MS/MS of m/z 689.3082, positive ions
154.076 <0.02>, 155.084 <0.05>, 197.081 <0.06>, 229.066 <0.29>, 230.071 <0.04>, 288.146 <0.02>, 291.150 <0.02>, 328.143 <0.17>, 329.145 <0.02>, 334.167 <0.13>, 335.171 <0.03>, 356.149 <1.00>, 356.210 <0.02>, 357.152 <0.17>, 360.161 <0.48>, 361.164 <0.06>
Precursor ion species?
[2M+Na]+
Neutral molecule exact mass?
333.1590
Formula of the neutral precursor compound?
C19H19N5O
Main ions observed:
356.149 C19H19N5NaO+
Assigned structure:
CC1(c2ccccc2)CN(C(=O)Cn2nnnc2-c2ccccc2)C1
Can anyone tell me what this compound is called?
1-(3-methyl-3-phenylazetidin-1-yl)-2-(5-phenyl-1H-1,2,3,4-tetrazol-1-yl)ethan-1-one
MS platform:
Bruker timsTOF Pro 2
Energy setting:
stepped 20/40/60 eV
Collision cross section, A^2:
262.9
